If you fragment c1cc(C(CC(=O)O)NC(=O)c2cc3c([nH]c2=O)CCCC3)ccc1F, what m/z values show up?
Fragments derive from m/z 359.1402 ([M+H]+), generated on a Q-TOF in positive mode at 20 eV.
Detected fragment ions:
strong (>30%): 193.0978 176.0712
medium (5-30%): 359.1410 [C19H20FN2O4+] 125.0402 299.1201 [C17H16FN2O2+] 167.0508 [C9H8FO2+]
weak (<5%): 341.1307 [C19H18FN2O3+] 149.0404 [C9H6FO+]
